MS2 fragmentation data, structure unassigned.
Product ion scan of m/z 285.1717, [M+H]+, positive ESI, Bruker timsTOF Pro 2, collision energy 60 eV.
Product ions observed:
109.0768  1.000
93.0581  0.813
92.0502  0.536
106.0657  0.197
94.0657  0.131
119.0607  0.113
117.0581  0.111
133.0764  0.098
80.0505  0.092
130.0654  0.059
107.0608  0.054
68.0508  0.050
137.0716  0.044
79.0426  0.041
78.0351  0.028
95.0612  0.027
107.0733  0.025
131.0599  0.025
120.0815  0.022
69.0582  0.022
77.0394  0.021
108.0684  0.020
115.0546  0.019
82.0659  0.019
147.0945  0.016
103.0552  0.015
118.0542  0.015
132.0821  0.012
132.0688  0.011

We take [M+H]+, so the intact neutral weighs 285.1717 - 1.0073 = 284.1644 Da.
Taking C16H20N4O from the 16 candidates at 10 ppm (+2.5 ppm error, RDBE 9).
Product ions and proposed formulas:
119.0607 C7H7N2+, loss of C9H14N2O
109.0768 C6H9N2+, loss of C10H12N2O
94.0657 C6H8N+, loss of C10H13N3O
93.0581 C6H7N+, loss of C10H14N3O
92.0502 C6H6N+, loss of C10H15N3O
These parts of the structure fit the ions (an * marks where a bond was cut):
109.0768 *Cc1c(C)n[nH]c1C
94.0657 *Cc1cccnc1
93.0581 *Cc1cccnc1
92.0502 *Cc1cccnc1
The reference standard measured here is N-cyclopropyl-2-(3,5-dimethyl-1H-pyrazol-4-yl)-N-[(pyridin-3-yl)methyl]acetamide, C16H20N4O, C(=O)(Cc1c(C)n[nH]c1C)N(Cc1cccnc1)C1CC1.
